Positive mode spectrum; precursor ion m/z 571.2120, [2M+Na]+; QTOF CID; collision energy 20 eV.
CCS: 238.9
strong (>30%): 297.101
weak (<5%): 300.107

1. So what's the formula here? C15H15FN2O2
